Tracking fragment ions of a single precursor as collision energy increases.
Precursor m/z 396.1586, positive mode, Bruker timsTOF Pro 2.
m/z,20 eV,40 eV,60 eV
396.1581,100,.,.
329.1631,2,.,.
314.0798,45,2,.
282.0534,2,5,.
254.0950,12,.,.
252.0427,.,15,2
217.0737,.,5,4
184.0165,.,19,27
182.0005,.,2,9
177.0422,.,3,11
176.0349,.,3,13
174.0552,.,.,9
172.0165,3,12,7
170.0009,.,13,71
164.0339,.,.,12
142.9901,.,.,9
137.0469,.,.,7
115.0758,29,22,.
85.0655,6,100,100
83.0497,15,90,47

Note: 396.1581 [C20H27ClNO5+] is the top peak at low CE, replaced by 85.0655 [C5H9O+] once the energy is high.
Question: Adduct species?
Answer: [M+H]+
Question: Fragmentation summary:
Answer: 314.0798 C14H17ClNO5+, 254.0950 C13H17ClNO2+, 252.0427 C12H11ClNO3+, 184.0165 C8H7ClNO2+, 177.0422 C9H7NO3+, 176.0349 C9H6NO3+, 172.0165 C7H7ClNO2+, 170.0009 C7H5ClNO2+
Question: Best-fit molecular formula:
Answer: C20H26ClNO5
Question: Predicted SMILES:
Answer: COC(C(=O)N(c1cc2c(cc1Cl)OCO2)C1CCCCC1)C1CCOC1
